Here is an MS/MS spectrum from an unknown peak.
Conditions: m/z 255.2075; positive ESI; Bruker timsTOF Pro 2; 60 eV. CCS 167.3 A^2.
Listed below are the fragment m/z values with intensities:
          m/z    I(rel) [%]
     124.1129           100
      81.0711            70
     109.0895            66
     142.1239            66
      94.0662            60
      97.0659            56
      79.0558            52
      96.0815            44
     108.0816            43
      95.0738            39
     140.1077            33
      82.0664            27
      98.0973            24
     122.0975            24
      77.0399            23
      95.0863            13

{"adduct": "[M+H]+", "neutral_mass": "254.1994", "precursor_ion": "C14H27N2O2+", "fragments": "142.1239 C8H16NO+, 124.1129 C8H14N+, 109.0895 C7H11N+, 94.0662 C6H8N+, 81.0711 C6H9+", "formula": "C14H26N2O2", "rdbe": "3", "groups": "amide, alcohol, tertiary amine, piperidine", "smiles": "CC(O)C1CCN(CC(=O)NC2CCCC2)CC1", "name": "N-cyclopentyl-2-[4-(1-hydroxyethyl)piperidin-1-yl]acetamide"}
